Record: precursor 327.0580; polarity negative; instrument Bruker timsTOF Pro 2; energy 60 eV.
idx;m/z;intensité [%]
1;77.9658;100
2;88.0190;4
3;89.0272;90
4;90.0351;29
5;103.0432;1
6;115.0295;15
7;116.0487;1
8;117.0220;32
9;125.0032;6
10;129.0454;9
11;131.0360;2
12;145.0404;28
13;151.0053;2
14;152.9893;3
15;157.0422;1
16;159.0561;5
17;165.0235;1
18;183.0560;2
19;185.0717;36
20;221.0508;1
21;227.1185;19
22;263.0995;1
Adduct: [M-H]-
Formula: C14H17ClN2O3S
Precursor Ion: C14H16ClN2O3S-
Smiles: C1CN(C(=O)c2ccc(S(N)(=O)=O)c(Cl)c2)CC1C1CC1
Name: 2-chloro-4-(3-cyclopropylpyrrolidine-1-carbonyl)benzene-1-sulfonamide
